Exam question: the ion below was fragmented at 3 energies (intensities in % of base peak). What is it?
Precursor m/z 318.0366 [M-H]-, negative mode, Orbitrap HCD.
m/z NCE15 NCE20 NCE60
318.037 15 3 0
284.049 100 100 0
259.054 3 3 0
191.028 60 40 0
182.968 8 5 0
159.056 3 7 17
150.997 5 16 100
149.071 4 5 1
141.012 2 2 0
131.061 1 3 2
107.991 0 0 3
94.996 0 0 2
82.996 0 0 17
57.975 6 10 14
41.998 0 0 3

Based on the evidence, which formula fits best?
C14H13N3O2S2
Proposed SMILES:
Cc1cccc(C(=O)NNC(=S)NC(=O)c2cccs2)c1
